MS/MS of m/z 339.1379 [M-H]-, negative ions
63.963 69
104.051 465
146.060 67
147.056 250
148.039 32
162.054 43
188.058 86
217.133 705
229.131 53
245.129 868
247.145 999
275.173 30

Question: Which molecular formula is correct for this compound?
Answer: C16H24N2O4S
Question: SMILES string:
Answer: CC(C)CC(CO)NC(=O)c1ccc(N2CCCS2(=O)=O)cc1
Question: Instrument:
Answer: Bruker timsTOF Pro 2
Question: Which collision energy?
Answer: 40 eV
Question: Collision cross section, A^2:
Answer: 191.0
